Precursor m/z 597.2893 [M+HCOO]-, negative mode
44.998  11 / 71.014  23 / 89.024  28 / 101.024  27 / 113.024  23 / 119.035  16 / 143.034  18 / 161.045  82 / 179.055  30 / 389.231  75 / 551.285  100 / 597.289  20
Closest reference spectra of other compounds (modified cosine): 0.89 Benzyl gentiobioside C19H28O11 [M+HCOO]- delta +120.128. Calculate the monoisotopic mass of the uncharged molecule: 552.2934. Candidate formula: C29H44O10. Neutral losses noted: CH2O2 (formic acid from the adduct) to 551.285. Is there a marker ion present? 113.024 = hexuronic-acid or hexose ring fragment. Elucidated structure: CC12CCC(OC3OC(CO)C(O)C(O)C3O)CC1(O)CCC1C2CCC2(C)C(C3=CC(=O)OC3)CCC12O. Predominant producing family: Apocynaceae. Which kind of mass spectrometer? Orbitrap ID-X. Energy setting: NCE 20.
